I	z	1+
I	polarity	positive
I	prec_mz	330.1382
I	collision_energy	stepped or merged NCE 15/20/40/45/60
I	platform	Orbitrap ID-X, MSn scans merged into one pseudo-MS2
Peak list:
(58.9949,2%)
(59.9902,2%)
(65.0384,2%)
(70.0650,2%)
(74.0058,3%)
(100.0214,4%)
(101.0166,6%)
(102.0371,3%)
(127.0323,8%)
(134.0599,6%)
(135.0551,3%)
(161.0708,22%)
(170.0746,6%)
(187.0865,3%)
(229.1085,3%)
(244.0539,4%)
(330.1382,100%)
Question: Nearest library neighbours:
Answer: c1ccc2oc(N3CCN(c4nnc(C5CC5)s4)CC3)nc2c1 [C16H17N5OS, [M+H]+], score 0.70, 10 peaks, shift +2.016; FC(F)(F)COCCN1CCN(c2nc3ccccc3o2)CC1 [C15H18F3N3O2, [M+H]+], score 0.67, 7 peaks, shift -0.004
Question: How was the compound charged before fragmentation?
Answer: [M+H]+
Question: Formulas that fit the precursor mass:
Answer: C16H19N5OS (-0.3 ppm), C18H20ClN3O (+4.4 ppm), C13H25F2NO2S2 (+4.4 ppm); 22 CHNOPSFCl formulas within 5 ppm
Question: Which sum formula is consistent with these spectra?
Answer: C16H19N5OS
Question: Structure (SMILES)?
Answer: CC(C)c1nsc(N2CCN(c3nc4ccccc4o3)CC2)n1
